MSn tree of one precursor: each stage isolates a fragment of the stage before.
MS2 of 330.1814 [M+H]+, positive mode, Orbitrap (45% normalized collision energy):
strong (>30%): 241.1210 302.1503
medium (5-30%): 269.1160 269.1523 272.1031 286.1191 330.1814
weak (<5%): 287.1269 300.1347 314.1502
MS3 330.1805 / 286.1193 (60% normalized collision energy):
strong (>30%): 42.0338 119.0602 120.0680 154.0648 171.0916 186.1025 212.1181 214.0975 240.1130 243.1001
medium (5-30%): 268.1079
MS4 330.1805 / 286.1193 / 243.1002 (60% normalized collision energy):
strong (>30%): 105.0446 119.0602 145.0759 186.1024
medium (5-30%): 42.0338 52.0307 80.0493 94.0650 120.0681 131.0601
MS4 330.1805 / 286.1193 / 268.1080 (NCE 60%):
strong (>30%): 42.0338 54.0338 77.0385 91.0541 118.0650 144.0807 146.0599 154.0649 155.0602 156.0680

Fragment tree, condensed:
C18H24N3O3+, minus C3H8 gives C15H16N3O3+, minus C2H3O gives C13H13N3O2+
C18H24N3O3+, minus C3H8 gives C15H16N3O3+, minus H2O gives C15H14N3O2+
FORMULA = C18H23N3O3
SMILES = COc1cc(Nc2cc(C3CCC3)nc(C)n2)cc(OC)c1OC
